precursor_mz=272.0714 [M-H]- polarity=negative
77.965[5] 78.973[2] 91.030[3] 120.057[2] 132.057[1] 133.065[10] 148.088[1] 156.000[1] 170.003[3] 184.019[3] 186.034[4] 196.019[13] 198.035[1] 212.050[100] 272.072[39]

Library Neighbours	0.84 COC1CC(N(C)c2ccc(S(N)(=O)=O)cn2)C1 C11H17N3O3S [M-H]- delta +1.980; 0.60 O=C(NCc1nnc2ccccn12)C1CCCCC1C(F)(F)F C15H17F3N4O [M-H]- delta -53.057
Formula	C10H15N3O4S
Precursor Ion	C10H14N3O4S-
Smiles	OC1COCC1N(C)c1ccc(S(N)(=O)=O)cn1
Name	6-{[(3R,4S)-4-hydroxyoxolan-3-yl](methyl)amino}pyridine-3-sulfonamide
Instrument	Bruker timsTOF Pro 2
Collision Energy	20/40/60 eV combined
Ccs	164.6
